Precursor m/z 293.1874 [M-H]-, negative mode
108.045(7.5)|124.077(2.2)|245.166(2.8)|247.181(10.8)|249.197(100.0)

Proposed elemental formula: C16H26N2O3
Chemical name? 1-({[(1r,4r)-4-(aminomethyl)cyclohexyl]methyl}carbamoyl)cyclohex-3-ene-1-carboxylic acid
Give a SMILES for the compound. O=C(NCC1CCC(CN)CC1)C1(C(=O)O)CC=CCC1
Which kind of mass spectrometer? Bruker timsTOF Pro 2
Which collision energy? 20/40/60 eV combined
CCS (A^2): 193.5
